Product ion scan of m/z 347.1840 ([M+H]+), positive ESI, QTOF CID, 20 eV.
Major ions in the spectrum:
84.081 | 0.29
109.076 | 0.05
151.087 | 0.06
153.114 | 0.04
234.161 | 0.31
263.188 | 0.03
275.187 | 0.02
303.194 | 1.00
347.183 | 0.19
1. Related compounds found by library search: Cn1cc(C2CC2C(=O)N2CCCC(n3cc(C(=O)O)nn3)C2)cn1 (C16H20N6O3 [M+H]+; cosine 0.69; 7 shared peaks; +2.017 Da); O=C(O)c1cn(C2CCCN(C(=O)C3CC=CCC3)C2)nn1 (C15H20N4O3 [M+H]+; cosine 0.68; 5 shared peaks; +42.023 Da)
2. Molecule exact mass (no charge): 346.1753
3. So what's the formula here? C16H22N6O3
4. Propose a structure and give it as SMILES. Cc1nn(C)cc1CCC(=O)N1CCCC(n2cc(C(=O)O)nn2)C1
5. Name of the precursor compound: 1-{1-[3-(1,3-dimethyl-1H-pyrazol-4-yl)propanoyl]piperidin-3-yl}-1H-1,2,3-triazole-4-carboxylic acid
